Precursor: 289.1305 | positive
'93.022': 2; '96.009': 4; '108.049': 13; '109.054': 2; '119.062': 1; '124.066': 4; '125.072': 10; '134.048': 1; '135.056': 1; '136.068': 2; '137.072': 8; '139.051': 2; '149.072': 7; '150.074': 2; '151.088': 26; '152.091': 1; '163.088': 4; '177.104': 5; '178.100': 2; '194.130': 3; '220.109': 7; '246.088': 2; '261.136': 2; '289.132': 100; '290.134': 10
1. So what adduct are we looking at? [M+H]+
2. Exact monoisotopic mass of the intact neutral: 288.1222
3. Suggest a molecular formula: C14H16N4O3
4. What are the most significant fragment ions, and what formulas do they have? 220.109 C11H14N3O2+; 177.104 C10H13N2O+; 163.088 C9H11N2O+; 151.088 C8H11N2O+; 149.072 C8H9N2O+; 137.072 C7H9N2O+; 125.072 C6H9N2O+; 96.009 C4H2NO2+
5. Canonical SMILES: COc1ccnc(N2CCN(C(=O)c3ccon3)CC2)c1
6. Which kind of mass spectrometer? Bruker timsTOF Pro 2
7. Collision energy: 20/40/60 eV combined
8. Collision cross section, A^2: 162.1
